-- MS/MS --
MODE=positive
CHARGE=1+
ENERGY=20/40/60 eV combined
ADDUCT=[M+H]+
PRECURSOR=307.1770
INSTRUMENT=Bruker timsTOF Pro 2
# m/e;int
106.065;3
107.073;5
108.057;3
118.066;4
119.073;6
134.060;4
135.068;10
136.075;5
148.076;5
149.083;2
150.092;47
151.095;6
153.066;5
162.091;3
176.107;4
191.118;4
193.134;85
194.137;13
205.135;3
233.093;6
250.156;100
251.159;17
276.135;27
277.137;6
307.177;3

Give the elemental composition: C15H22N4O3
Annotated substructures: amide, methoxy, aniline nitrogen, urea, benzene ring, piperazine
Structure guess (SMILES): CNC(=O)NCC(=O)N1CCN(c2cccc(OC)c2)CC1
